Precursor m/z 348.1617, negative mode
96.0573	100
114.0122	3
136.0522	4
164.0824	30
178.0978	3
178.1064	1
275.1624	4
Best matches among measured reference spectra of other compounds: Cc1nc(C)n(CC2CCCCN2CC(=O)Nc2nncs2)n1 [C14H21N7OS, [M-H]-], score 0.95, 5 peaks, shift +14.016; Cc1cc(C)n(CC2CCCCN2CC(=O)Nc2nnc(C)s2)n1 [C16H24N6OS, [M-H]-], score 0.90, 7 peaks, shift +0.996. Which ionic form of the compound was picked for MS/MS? [M-H]-. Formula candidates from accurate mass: C11H26ClF2N5O3 (-0.7 ppm), C15H23N7OS (+1.4 ppm), C16H28ClNO5 (+9.7 ppm); 43 CHNOPSFCl formulas within 10 ppm. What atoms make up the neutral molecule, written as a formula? C15H23N7OS. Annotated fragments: 164.0824 C8H10N3O-, 114.0122 C3H4N3S-, 96.0573 C4H6N3-. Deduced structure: n1nc(C)sc1NC(=O)CN1CCCCC1Cn1nc(C)nc1C. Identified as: 2-{2-[(3,5-dimethyl-1H-1,2,4-triazol-1-yl)methyl]piperidin-1-yl}-N-(5-methyl-1,3,4-thiadiazol-2-yl)acetamide. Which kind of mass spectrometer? Bruker timsTOF Pro 2. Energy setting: 60 eV. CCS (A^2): 185.3.
